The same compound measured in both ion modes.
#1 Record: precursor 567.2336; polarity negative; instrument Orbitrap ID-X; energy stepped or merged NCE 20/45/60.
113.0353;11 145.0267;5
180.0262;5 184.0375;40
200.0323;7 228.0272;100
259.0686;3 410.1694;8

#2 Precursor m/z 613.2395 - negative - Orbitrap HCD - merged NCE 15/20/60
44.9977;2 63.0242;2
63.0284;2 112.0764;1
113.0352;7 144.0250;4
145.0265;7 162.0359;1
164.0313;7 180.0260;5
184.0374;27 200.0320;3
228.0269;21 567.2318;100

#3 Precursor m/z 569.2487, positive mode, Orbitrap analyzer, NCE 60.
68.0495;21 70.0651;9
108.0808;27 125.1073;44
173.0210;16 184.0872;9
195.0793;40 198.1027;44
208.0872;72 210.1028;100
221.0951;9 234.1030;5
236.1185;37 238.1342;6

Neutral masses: 568.2409 from 567.2336 as [M-H]-, 568.2413 from 613.2395 as [M+HCOO]-, 568.2414 from 569.2487 as [M+H]+.
formula: C29H31F3N6O3
fragments: from the [M+H]+ precursor, 236.1185 C15H14N3+; 210.1028 C13H12N3+; 208.0872 C13H10N3+; 198.1027 C12H12N3+; 125.1073 C7H13N2+
smiles: O=C(NCC(=O)N1CCC(NC2CCC(O)(c3ccc(-c4ncccn4)cn3)CC2)C1)c1cccc(C(F)(F)F)c1
